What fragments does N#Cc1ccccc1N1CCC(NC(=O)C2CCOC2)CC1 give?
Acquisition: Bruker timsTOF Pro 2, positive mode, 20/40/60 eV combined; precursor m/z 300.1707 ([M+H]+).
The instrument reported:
- > 30 %: 185.1081, 300.1710
- 5–30 %: 129.0456, 131.0612, 157.0773, 167.0739, 168.0811, 202.1345
